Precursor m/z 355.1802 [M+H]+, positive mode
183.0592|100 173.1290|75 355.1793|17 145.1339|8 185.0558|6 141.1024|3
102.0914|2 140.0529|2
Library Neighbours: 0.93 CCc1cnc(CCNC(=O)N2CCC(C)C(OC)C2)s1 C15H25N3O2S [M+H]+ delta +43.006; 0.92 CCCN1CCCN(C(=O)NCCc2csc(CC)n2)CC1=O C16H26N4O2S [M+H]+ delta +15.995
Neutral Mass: 354.1726
Formula: C16H26N4O3S
Smiles: COCCN1CCCN(C(=O)NCC(C)c2ncc(C)s2)CC1=O
Instrument: Bruker timsTOF Pro 2
Collision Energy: 20 eV
Ccs: 179.6
